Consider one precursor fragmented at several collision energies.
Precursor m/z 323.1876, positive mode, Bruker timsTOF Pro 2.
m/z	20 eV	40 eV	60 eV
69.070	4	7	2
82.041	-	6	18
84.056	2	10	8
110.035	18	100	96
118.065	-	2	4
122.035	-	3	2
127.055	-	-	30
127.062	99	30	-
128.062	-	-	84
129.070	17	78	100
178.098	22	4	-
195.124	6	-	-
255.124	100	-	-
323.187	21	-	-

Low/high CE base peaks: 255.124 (C14H15N4O+) / 129.070 (C10H9+).
1. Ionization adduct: [M+H]+
2. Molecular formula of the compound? C19H22N4O
3. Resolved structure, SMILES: CC(C1CC1)n1cc(NC(=O)N2C3CCC2c2ccccc23)cn1
